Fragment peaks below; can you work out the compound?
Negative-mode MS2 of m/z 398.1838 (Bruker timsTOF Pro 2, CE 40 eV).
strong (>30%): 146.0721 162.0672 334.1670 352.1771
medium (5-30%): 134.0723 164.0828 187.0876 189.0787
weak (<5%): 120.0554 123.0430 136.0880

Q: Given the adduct [M+HCOO]-, what is the neutral mass? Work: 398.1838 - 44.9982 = 353.1856 Da.
Taking C19H23N5O2 from the 34 candidates at 10 ppm (+1.2 ppm error, RDBE 11).
Product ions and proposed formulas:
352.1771 C19H22N5O2-, loss of formic acid from the adduct (CH2O2)
334.1670 C19H20N5O-, loss of CH4O3
187.0876 C11H11N2O-, loss of C9H13N3O3
164.0828 C8H10N3O-, loss of C12H14N2O3
162.0672 C8H8N3O-, loss of C12H16N2O3
146.0721 C8H8N3-, loss of C12H16N2O4
134.0723 C7H8N3-, loss of C13H16N2O4
The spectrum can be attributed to 1-ethyl-N-{[(1S,2S,4R)-2-hydroxy-4-(4H-1,2,4-triazol-3-yl)cyclopentyl]methyl}-1H-indole-3-carboxamide, C19H23N5O2, c1nnc(C2CC(O)C(CNC(=O)c3cn(CC)c4ccccc34)C2)[nH]1.
